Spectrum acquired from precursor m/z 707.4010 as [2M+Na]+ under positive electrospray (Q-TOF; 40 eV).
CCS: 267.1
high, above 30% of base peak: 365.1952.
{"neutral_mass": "342.2056", "formula": "C19H26N4O2"}
